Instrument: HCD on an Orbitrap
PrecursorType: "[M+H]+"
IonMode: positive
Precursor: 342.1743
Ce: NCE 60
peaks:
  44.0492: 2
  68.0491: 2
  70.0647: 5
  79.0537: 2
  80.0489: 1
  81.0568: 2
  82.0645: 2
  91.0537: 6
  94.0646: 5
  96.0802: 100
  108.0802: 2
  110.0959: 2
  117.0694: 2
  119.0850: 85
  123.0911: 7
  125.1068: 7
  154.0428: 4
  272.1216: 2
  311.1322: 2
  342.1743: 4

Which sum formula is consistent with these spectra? C18H23N5S. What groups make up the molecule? tertiary amine, benzene ring, piperidine. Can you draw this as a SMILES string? Cc1ccc(Cc2nn3c(C4CCN(C)CC4)nnc3s2)cc1C.
